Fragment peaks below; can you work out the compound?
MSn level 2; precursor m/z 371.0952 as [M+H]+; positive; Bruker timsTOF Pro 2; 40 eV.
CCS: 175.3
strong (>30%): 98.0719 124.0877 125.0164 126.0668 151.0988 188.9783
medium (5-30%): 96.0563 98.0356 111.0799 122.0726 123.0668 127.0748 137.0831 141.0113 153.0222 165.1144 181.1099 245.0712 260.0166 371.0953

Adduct [M+H]+ -> M = 371.0952 - 1.0073 = 370.0879 Da
Elemental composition C15H19ClN4O3S (+3.5 ppm, RDBE 8), picked from 146 formulas within 10 ppm.
Peak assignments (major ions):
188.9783 C7H6ClO2S+, loss of C8H14N4O
126.0668 C5H8N3O+, loss of C10H12ClNO2S
124.0877 C6H10N3+, loss of C9H10ClNO3S
98.0719 C4H8N3+, loss of C11H12ClNO3S
98.0356 C3H4N3O+, loss of C12H16ClNO2S
Fragment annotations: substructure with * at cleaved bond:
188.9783 *S(=O)(=O)c1c(C)cccc1Cl
126.0668 *OC(*)c1nncn1CC
124.0877 *CC(*)c1nncn1CC
98.0719 *c1nncn1CC
On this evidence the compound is 4-(2-chloro-6-methylbenzenesulfonyl)-2-(4-ethyl-4H-1,2,4-triazol-3-yl)morpholine (C15H19ClN4O3S), SMILES CCn1cnnc1C1CN(S(=O)(=O)c2c(C)cccc2Cl)CCO1.
